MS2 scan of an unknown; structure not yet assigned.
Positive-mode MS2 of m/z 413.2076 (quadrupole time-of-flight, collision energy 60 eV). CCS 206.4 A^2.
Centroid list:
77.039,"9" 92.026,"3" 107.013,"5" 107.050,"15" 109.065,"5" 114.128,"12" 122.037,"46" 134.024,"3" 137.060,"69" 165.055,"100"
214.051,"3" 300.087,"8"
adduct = [M+H]+
formula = C23H28N2O5
smiles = CCC1CCCN(C(=O)c2cc(NC(=O)c3cc(OC)cc(OC)c3)ccc2O)C1
